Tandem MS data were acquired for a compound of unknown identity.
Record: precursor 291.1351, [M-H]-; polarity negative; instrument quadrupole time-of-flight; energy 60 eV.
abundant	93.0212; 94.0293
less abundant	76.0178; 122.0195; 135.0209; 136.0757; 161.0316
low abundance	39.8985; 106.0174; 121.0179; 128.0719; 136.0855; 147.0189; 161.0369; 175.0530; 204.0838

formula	C15H20N2O4
groups	carboxylic acid, amide, pyridine
smiles	CC(C)Oc1ccc(C(=O)NC2CCCC2C(=O)O)cn1
name	rac-(1R,2S)-2-[6-(propan-2-yloxy)pyridine-3-amido]cyclopentane-1-carboxylic acid
